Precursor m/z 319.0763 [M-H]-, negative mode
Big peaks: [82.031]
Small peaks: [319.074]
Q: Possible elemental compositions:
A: C15H16N2O4S (+1.6 ppm), C12H15ClF2N4O2 (-4.9 ppm), C7H21ClN6O2S2 (-6.3 ppm), C13H19ClFN2O2P (-6.5 ppm), C15H17ClN4S (-8.3 ppm); 78 CHNOPSFCl formulas within 10 ppm
Q: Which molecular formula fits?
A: C15H16N2O4S
Q: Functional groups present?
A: carboxylic acid; amide; thioether; benzene ring
Q: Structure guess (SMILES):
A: CSc1ccc(C(CC(=O)O)NC(=O)c2cc(C)on2)cc1
Q: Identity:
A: 3-[(5-methyl-1,2-oxazol-3-yl)formamido]-3-[4-(methylsulfanyl)phenyl]propanoic acid
Q: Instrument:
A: Bruker timsTOF Pro 2
Q: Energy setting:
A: stepped 20/40/60 eV
Q: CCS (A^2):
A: 183.0
